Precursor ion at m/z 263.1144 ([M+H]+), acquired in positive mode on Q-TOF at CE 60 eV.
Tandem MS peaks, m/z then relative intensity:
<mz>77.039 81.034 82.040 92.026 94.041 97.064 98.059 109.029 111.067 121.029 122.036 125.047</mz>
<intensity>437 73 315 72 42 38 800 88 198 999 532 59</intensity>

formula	C12H14N4O3
smiles	COc1ccccc1OCC(=O)Nc1n[nH]c(C)n1
name	2-(2-methoxyphenoxy)-N-(5-methyl-1H-1,2,4-triazol-3-yl)acetamide
